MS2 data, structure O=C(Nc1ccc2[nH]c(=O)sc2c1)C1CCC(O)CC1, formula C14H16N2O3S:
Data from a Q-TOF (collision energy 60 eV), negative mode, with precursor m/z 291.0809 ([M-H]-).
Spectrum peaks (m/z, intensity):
164.0048 100 C7H4N2OS-
135.0019 42 C6H3N2S-
136.0092 25
137.0170 17 C6H5N2S-
102.0213 16
82.9824 12
190.9919 8 C8H3N2O2S-
150.0009 5 C7H4NOS-
CCS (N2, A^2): 182.3
